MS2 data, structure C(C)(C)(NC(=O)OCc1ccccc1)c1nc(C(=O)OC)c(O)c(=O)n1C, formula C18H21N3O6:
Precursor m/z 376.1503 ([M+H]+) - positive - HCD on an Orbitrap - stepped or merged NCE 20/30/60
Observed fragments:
(91.054,100) (143.045,4) (148.112,16) (171.040,7) (185.056,11) (236.067,6) (268.093,15) (376.150,9)
